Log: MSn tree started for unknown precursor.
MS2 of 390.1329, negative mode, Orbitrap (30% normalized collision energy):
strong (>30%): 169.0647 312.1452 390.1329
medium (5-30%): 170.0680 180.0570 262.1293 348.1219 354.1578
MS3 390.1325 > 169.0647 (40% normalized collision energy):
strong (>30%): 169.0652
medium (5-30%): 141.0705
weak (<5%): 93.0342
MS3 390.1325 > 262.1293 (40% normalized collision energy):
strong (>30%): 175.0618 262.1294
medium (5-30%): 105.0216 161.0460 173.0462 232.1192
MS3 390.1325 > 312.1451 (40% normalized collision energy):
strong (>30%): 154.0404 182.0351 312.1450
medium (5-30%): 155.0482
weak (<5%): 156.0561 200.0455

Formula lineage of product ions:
C18H21ClN5O3- -(C8H14ClN2O3)-> C10H7N3-
C18H21ClN5O3- -(C6H5ClO)-> C12H16N5O2-
C18H21ClN5O3- -(C2H3ClO)-> C16H18N5O2-
1. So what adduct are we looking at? [M-H]-
2. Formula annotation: C18H22ClN5O3
3. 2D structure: CC(=O)Nc1c(C(=O)N2CCN(CCO)CC2)cnn1-c1ccccc1Cl
